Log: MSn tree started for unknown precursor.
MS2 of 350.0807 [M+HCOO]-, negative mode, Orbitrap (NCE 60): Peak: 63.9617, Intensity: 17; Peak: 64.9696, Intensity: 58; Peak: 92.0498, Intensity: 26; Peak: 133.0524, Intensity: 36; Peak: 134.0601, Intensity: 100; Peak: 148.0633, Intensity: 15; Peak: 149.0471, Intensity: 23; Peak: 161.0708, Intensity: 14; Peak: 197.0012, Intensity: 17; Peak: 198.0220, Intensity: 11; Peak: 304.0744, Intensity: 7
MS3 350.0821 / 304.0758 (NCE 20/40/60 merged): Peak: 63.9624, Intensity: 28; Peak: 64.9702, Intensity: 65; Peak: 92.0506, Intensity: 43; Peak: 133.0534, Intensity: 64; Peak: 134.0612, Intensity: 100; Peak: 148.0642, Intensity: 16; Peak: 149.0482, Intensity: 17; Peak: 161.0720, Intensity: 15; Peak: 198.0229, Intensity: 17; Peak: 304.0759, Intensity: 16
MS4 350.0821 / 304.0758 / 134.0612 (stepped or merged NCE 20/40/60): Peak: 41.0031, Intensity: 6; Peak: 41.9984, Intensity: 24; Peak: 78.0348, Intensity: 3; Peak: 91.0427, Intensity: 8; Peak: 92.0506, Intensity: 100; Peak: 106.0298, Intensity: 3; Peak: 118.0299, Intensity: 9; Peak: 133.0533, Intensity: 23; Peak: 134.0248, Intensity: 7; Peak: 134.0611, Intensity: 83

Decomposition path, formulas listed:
C15H16N3O5S-, minus CH2O2 gives C14H14N3O3S-, minus C6H6N2O2S gives C8H8NO-
FORMULA	C14H15N3O3S
SMILES	n1cccc(CNS(=O)(=O)c2ccc(NC(C)=O)cc2)c1
